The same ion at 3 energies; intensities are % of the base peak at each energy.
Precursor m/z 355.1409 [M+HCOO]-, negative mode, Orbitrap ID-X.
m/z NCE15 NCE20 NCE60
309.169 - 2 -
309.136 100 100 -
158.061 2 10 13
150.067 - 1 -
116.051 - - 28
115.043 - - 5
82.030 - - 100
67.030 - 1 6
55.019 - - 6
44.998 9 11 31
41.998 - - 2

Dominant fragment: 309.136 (C17H17N4O2-) at low energy, 82.030 (C4H4NO-) at high energy.
{"fragments": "309.136 C17H17N4O2-, 158.061 C10H8NO-, 116.051 C8H6N-, 82.030 C4H4NO-", "formula": "C17H18N4O2", "smiles": "Cc1onc(-c2ccccc2)c1C(=O)NCCCn1ccnc1", "name": "N-[3-(1H-imidazol-1-yl)propyl]-5-methyl-3-phenyl-1,2-oxazole-4-carboxamide"}
